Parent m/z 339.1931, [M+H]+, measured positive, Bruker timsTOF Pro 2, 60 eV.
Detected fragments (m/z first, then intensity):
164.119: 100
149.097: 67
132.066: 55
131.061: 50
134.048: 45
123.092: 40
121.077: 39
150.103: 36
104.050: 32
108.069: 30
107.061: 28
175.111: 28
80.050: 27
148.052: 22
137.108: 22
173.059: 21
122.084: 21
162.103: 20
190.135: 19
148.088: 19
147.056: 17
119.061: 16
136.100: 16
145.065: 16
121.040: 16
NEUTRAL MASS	338.1855
PRECURSOR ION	C18H23N6O+
FRAGMENTS	164.119 C9H14N3+, 150.103 C8H12N3+, 131.061 C8H7N2+, 123.092 C7H11N2+, 121.077 C7H9N2+
FORMULA	C18H22N6O
RDBE	11
GROUPS	aniline nitrogen; benzene ring; piperazine; imidazole; pyrimidine
SMILES	CCc1cc(N2CCN(c3cccc4[nH]c(=O)[nH]c34)CC2)nc(C)n1
